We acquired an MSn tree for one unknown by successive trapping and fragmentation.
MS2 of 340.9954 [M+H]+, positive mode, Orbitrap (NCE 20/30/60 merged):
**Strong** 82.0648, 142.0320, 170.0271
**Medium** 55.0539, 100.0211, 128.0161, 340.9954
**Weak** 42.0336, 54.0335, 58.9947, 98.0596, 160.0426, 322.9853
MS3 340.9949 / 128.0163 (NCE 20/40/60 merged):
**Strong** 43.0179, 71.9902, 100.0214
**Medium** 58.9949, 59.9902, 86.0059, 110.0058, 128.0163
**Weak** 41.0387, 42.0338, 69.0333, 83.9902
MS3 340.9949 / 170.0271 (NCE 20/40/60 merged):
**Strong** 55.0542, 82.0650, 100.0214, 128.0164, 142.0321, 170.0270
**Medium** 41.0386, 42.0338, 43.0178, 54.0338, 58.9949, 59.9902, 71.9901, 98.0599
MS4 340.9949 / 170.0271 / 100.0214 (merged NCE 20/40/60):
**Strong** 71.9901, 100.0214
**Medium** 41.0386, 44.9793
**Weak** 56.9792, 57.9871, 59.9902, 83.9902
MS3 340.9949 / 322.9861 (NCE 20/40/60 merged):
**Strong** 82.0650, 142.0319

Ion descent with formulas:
C13H14BrN2O2S+, minus C8H8BrNO gives C5H6NOS+
C13H14BrN2O2S+, minus C6H6BrN gives C7H8NO2S+, minus C3H2O2 gives C4H6NS+
C13H14BrN2O2S+, minus H2O gives C13H12BrN2OS+
1. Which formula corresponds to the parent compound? C13H13BrN2O2S
2. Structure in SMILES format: Cc1nc(SCC(=O)Nc2ccccc2Br)oc1C
3. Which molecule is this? N-(2-bromophenyl)-2-[(4,5-dimethyl-1,3-oxazol-2-yl)sulfanyl]acetamide
